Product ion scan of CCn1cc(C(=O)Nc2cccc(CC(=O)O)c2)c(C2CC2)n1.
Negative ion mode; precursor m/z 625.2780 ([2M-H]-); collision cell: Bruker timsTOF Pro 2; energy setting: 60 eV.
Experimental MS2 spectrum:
{"mz": [94.031, 106.067, 132.045, 135.093, 201.106, 240.114, 268.146],
 "relInt": [2, 8, 3, 14, 2, 15, 100],
 "label": ["", "C7H8N-", "C8H6NO-", "C8H11N2-", "", "C14H14N3O-", "C16H18N3O-"]}
CCS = 248.1
